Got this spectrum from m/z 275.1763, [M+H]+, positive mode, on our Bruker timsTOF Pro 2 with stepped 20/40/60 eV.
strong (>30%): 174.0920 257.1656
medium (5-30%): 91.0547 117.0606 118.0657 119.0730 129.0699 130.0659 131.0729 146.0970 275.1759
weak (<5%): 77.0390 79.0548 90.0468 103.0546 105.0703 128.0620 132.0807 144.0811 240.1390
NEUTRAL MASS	274.1681
PRECURSOR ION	C16H23N2O2+
FRAGMENTS	257.1656 C16H21N2O+, 174.0920 C11H12NO+, 146.0970 C10H12N+, 131.0729 C9H9N+, 130.0659 C9H8N+, 119.0730 C8H9N+, 118.0657 C8H8N+, 91.0547 C7H7+
NEUTRAL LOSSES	H2O (water) to 257.1656
DIAGNOSTIC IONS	91.0547 = benzyl/tropylium
FORMULA	C16H22N2O2
RDBE	7
GROUPS	lactam, alcohol, secondary amine, benzene ring
SMILES	O=C1CCCN1c1cccc(CNCC2(O)CCC2)c1
